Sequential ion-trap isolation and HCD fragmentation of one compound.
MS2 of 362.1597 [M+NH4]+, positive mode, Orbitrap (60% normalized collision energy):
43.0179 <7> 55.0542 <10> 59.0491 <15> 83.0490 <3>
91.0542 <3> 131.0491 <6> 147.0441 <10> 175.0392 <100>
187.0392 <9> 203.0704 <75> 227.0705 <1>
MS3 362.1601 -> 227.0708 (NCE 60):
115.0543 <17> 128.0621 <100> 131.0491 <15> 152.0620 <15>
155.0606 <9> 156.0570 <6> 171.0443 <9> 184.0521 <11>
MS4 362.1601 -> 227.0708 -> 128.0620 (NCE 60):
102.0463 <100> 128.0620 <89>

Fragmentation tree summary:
C19H24NO6+ -(C5H13NO3)-> C14H11O3+ -(C4H3O3)-> C10H8+
Elemental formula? C19H20O6. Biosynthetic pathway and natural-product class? Shikimates and Phenylpropanoids > Coumarins > Pyranocoumarins. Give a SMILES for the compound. CC=C(C)C(=O)OC1c2c(ccc3ccc(=O)oc23)OC(C)(C)C1O. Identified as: Qianhucoumarin A.
